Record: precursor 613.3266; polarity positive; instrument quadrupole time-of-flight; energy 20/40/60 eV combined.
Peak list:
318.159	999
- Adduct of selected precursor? [2M+Na]+
- Which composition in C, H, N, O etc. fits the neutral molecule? C18H21N3O
- Which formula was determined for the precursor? C36H42N6NaO2+
- double_bond_equivalents: 10
